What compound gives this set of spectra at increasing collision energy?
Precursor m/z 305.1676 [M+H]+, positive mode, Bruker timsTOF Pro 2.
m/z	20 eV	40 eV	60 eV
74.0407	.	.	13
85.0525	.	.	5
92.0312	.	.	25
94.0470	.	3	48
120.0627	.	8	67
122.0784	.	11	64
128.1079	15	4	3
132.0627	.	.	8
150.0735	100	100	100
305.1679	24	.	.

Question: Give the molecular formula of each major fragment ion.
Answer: 150.0735 C6H10F2NO+; 128.1079 C7H14NO+; 122.0784 C5H10F2N+; 120.0627 C5H8F2N+; 94.0470 C3H6F2N+; 92.0312 C3H4F2N+; 74.0407 C3H5FN+
Question: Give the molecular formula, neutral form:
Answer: C14H22F2N2O3
Question: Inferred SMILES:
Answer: O=C(C1COCCN1CC(F)F)N1C2CCC1C(CO)C2
Question: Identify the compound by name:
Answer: {7-[4-(2,2-difluoroethyl)morpholine-3-carbonyl]-7-azabicyclo[2.2.1]heptan-2-yl}methanol
